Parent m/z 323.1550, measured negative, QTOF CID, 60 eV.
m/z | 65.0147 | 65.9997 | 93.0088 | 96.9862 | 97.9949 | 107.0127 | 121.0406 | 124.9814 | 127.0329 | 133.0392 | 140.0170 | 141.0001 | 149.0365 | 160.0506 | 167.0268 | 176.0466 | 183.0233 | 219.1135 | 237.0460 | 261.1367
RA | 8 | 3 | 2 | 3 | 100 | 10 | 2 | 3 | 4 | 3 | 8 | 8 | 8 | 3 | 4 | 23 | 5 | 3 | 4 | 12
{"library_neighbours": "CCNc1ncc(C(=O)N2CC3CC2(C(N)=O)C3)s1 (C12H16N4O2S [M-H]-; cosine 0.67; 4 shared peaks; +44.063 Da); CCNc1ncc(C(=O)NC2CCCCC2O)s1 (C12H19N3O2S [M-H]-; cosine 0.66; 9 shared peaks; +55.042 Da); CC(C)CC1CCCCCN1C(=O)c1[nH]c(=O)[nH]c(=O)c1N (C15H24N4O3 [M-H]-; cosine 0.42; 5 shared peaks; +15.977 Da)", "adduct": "[M-H]-", "candidate_formulas": "C15H30ClO3P (+0.5 ppm), C15H24N4O2S (+0.9 ppm), C14H26ClFN2O3 (+2.1 ppm), C12H23ClF2N6 (-5.6 ppm), C13H23F3N4S (+8.4 ppm); 31 CHNOPSFCl formulas within 10 ppm", "formula": "C15H24N4O2S", "groups": "amide; lactam; thiazole", "smiles": "CCNc1ncc(C(=O)NC2CCC(=O)NC2C(C)(C)C)s1"}
